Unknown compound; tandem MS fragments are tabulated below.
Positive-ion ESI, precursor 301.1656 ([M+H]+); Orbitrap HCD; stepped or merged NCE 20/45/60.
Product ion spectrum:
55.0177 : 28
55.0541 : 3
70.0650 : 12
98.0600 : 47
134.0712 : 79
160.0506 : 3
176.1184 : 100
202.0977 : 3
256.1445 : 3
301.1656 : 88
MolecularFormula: C16H20N4O2. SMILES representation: CCCn1c(NC(=O)C2CCCC(=O)N2)nc2ccccc21.
